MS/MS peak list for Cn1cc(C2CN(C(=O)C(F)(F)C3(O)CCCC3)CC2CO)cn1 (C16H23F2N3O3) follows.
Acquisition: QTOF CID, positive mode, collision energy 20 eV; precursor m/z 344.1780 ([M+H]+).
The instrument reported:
344.1784 75
326.1682 31
308.1577 3
306.1618 100
288.1511 2
262.1255 3
153.1027 3
147.0921 14
